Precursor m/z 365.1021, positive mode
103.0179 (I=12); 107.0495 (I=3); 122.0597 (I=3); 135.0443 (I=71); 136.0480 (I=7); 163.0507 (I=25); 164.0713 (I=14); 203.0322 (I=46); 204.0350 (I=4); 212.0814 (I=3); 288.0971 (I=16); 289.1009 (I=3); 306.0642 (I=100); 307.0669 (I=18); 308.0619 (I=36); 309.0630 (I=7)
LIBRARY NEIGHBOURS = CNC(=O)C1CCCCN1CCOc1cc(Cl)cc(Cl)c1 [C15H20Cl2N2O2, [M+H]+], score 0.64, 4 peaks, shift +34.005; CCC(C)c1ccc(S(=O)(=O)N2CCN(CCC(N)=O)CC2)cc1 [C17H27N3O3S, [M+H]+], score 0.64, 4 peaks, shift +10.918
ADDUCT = [M+H]+
FORMULA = C16H17ClN4O4
GROUPS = ester; amide; methoxy; benzene ring; aryl chloride
SMILES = CNC(=O)CN(C)c1cnn(-c2ccc(C(=O)OC)cc2)c(=O)c1Cl
INSTRUMENT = Bruker timsTOF Pro 2
COLLISION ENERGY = 40 eV
CCS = 186.2
